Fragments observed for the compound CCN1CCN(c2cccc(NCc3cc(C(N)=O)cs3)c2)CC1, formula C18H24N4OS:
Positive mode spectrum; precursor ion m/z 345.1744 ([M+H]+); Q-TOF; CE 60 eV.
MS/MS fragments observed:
84.082   19 C5H10N+; 85.011   13 C4H5S+; 97.012   11 C5H5S+; 106.066   27 C7H8N+;
107.073   12 C7H9N+; 110.991   23 C5H3OS+; 113.006   100 C5H5OS+; 118.066   13 C8H8N+;
120.081   8 C8H10N+; 121.077   15 C7H9N2+; 125.006   11 C6H5OS+; 132.069   10 C8H8N2+;
133.077   42 C8H9N2+; 134.086   40; 135.092   20 C8H11N2+; 140.017   72 C6H6NOS+;
145.077   9 C9H9N2+; 147.092   52 C9H11N2+; 274.102   22 C14H16N3OS+
CCS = 175.5
